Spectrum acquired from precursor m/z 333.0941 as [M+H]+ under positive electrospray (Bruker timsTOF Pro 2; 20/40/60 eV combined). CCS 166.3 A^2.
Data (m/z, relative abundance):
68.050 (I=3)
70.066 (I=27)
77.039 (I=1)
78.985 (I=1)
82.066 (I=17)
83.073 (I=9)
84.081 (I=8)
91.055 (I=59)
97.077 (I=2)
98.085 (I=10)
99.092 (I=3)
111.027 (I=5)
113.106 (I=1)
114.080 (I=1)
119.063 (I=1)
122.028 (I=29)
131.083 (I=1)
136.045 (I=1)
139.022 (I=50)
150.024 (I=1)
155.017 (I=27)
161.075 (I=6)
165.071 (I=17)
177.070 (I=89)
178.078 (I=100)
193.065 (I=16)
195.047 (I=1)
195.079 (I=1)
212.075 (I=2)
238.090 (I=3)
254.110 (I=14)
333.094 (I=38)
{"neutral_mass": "332.0864", "precursor_ion": "C13H21N2O4S2+", "formula": "C13H20N2O4S2", "smiles": "Cc1ccc(S(=O)(=O)N(CCNS(C)(=O)=O)C2CC2)cc1", "name": "N-[2-(N-cyclopropyl-4-methylbenzenesulfonamido)ethyl]methanesulfonamide"}
